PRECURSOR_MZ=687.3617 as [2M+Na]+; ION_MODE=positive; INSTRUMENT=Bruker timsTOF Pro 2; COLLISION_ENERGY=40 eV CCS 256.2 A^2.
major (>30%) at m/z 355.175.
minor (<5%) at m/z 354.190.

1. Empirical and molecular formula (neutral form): C17H24N4O3
2. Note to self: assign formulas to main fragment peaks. 355.175 C17H24N4NaO3+
